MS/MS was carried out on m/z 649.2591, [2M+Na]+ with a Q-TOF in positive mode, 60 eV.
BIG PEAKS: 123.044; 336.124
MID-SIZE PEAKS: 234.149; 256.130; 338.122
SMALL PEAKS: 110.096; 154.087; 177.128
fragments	336.124 C15H23NNaO4S+; 256.130 C14H19NNaO2+; 234.149 C14H20NO2+; 123.044 C7H7O2+
formula	C15H23NO4S
rdbe	5
groups	amide; furan
smiles	c1(C)cc(C)c(C(=O)N(C)C2CCCCC2S(C)(=O)=O)o1
